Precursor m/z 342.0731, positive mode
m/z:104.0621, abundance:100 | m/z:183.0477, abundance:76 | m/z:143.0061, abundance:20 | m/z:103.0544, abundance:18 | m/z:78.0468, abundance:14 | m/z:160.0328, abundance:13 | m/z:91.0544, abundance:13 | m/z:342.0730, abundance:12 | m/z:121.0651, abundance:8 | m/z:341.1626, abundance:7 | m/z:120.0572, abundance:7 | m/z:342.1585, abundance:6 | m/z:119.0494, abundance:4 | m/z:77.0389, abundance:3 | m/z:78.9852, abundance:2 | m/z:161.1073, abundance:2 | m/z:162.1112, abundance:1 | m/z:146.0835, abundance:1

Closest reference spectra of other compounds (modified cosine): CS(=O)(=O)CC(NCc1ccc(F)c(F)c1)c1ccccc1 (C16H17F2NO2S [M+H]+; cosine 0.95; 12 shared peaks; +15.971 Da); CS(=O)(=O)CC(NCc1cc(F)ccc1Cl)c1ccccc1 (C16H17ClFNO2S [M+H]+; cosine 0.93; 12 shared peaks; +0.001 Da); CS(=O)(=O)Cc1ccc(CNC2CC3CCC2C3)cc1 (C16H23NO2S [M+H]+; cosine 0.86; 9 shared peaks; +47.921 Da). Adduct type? [M+H]+. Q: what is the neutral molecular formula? C16H17ClFNO2S. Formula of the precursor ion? C16H18ClFNO2S+. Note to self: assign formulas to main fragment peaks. 183.0477 C9H11O2S+; 143.0061 C7H5ClF+; 104.0621 C8H8+; 103.0544 C8H7+; 78.0468 C6H6+. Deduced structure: CS(=O)(=O)CC(NCc1cccc(Cl)c1F)c1ccccc1. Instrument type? Bruker timsTOF Pro 2. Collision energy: stepped 20/40/60 eV. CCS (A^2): 173.0.
